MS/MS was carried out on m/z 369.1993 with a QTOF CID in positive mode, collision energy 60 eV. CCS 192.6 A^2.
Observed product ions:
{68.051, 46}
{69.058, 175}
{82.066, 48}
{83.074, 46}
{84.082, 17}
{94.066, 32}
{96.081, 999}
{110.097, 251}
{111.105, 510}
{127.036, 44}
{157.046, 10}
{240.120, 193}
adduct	[M+H]+
neutral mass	368.1911
fragments	240.120 C13H16F2NO+, 111.105 C7H13N+, 110.097 C7H12N+, 96.081 C6H10N+, 69.058 C4H7N+
formula	C19H26F2N2O3
rdbe	7
smiles	CC(C(=O)NCC1CCCO1)N1CCC(Oc2ccc(F)cc2F)CC1
